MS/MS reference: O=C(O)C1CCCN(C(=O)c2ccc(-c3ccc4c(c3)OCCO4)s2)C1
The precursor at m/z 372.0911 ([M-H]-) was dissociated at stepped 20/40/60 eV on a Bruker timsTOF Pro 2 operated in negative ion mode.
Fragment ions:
intense, 30-100%: 372.090 [C19H18NO5S-] 217.033 [C12H9O2S-] | moderate, 5-30%: 328.102 [C18H18NO3S-] 189.002 [C10H5O2S-] | faint, 0-5%: 161.007 [C9H5OS-] 129.035
Ion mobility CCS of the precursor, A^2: 209.9
